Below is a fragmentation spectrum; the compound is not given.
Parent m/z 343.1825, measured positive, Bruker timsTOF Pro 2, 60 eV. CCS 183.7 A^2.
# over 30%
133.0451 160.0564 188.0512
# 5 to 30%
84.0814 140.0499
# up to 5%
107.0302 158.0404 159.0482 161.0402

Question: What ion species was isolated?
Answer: [M+H]+
Question: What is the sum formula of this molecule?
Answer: C20H23FN2O2
Question: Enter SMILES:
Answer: O=C(c1c[nH]cc1-c1ccc(F)cc1)N1CCC(OC2CCC2)CC1
Question: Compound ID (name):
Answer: 4-cyclobutoxy-1-[4-(4-fluorophenyl)-1H-pyrrole-3-carbonyl]piperidine
